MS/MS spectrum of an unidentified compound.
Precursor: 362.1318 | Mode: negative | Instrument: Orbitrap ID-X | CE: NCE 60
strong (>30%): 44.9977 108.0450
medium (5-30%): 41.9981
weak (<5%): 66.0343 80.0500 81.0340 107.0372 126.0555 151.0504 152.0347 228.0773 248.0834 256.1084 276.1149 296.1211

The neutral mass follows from [M+HCOO]- as 362.1318 - 44.9982 = 317.1336 Da.
How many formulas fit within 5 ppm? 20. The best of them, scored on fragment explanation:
C17H17F2N3O -1.2 ppm, 100%
C20H16FN3 +2.4 ppm, 99%
C10H14F3N9 +3.7 ppm, 99%
C14H18F3N3O2 -4.8 ppm, 98%
Candidates C14H18F3N3O2 and C17H17F2N3O explain the spectrum equally; C14H18F3N3O2 is correct (-4.8 ppm, RDBE 6).
Breaking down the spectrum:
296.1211 C14H16F2N3O2-, loss of CH3FO2
108.0450 C6H6NO-, loss of C9H13F3N2O3
107.0372 C6H5NO-, loss of C9H14F3N2O3
41.9981 CNO-, loss of C14H19F3N2O3; cyanate
So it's Cn1cc(C(=O)NC2CCN(CC(F)(F)F)CC2)ccc1=O, which fits C14H18F3N3O2.
